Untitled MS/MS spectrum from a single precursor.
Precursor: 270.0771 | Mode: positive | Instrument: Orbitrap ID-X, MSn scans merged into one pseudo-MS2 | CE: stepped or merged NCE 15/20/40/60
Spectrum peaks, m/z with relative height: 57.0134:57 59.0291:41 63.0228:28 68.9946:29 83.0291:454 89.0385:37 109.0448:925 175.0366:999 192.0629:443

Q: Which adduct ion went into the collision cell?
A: [M]+
Q: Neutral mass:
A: 270.0771
Q: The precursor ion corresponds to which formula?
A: C12H15ClN2O3+
Q: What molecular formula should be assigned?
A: C12H15ClN2O3
Q: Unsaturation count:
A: 6
Q: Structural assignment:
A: CC(C)(C)NC(=O)Nc1ccc(Cl)c(C(=O)O)c1
